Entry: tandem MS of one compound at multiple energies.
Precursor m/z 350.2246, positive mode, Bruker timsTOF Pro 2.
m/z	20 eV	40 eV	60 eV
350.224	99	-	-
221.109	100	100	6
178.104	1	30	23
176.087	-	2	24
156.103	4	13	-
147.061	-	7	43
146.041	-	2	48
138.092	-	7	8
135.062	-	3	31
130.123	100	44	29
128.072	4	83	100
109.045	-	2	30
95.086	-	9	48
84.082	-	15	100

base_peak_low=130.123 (C7H16NO+); base_peak_high=128.072 (C6H10NO2+)
Q: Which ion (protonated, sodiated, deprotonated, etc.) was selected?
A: [M+H]+
Q: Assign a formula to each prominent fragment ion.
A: 221.109 C12H14FN2O+; 178.104 C11H13FN+; 176.087 C11H11FN+; 156.103 C8H14NO2+; 147.061 C10H8F+; 146.041 C9H5FN+; 135.062 C9H8F+; 130.123 C7H16NO+
Q: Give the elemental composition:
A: C19H28FN3O2
Q: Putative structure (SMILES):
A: CN1CCC(NC(=O)N2CCCCC2CCO)C1c1ccc(F)cc1
